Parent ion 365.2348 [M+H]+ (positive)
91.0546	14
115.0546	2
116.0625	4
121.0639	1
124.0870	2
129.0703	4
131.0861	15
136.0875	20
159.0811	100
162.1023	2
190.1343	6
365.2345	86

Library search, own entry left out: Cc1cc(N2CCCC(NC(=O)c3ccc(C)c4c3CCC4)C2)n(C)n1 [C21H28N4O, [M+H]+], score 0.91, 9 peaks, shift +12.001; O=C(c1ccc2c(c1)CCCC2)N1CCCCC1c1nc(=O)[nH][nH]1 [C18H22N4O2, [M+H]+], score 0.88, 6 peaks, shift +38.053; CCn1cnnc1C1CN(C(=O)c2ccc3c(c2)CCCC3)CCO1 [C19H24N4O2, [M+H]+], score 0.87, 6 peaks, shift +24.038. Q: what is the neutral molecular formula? C22H28N4O. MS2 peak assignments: 190.1343 C11H16N3+, 159.0811 C11H11O+, 136.0875 C7H10N3+, 131.0861 C10H11+, 129.0703 C10H9+, 116.0625 C9H8+, 91.0546 C7H7+. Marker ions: 91.0546 = benzyl/tropylium. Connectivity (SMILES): CCc1cc(N2CCC(NC(=O)c3ccc4c(c3)CCCC4)CC2)ncn1. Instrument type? Bruker timsTOF Pro 2. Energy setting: stepped 20/40/60 eV. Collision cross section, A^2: 203.6.
